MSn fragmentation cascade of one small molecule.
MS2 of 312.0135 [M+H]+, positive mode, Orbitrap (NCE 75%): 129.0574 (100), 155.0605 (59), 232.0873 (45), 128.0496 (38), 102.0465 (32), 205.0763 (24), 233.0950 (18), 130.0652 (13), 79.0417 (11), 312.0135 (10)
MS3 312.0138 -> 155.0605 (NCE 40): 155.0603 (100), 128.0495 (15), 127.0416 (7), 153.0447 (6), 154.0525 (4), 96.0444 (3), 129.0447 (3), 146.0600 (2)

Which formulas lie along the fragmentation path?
C15H11BrN3+ -(C5H4BrN)-> C10H7N2+
1. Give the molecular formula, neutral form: C15H10BrN3
2. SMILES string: Brc1cc(-c2ccccn2)nc(-c2ccccn2)c1
3. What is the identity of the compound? 4'-Bromo-2,2':6',2''-terpyridine
